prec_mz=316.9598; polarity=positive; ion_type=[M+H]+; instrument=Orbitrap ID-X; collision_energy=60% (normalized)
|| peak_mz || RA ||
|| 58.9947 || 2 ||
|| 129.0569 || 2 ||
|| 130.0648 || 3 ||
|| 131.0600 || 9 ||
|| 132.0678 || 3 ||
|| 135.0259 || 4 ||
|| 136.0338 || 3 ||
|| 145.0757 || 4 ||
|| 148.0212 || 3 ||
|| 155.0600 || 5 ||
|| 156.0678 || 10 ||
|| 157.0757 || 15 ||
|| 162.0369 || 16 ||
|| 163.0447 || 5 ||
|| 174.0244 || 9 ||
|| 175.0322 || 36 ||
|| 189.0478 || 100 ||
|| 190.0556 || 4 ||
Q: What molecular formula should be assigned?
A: C10H9IN2S
Q: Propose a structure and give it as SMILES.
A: Cc1sc(C)c(-c2ccncn2)c1I
